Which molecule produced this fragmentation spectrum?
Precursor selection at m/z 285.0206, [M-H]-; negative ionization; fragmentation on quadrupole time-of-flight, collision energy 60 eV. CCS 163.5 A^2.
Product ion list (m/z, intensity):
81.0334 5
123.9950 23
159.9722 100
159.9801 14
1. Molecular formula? C12H12Cl2N2O2
2. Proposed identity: (2R)-N-(3,4-dichlorophenyl)-6-oxopiperidine-2-carboxamide
3. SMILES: O=C1CCCC(C(=O)Nc2ccc(Cl)c(Cl)c2)N1
